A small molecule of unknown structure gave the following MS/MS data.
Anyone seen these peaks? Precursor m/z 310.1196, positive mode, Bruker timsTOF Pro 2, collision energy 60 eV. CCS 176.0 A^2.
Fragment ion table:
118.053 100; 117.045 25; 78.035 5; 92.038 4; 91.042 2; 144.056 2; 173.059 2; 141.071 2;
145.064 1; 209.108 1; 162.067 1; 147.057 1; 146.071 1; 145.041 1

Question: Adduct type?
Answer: [M+H]+
Question: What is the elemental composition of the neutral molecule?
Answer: C17H15N3O3
Question: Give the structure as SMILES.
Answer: O=C(NC(Cc1ccccc1)C(=O)O)c1ccc2nccn2c1
Question: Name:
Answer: (2R)-2-({imidazo[1,2-a]pyridin-6-yl}formamido)-3-phenylpropanoic acid
